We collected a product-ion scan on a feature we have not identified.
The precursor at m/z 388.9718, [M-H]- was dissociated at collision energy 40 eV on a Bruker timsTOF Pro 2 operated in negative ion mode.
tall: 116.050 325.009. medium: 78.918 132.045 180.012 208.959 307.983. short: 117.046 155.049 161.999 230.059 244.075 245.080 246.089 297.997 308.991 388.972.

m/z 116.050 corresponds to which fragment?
C8H6N-
Structurally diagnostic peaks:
78.918 = bromide
What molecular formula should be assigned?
C15H11BrN4O2S
Total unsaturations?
12
In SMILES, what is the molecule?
Cc1cc(C#N)ccc1S(=O)(=O)Nc1nc2cc(Br)ccc2[nH]1
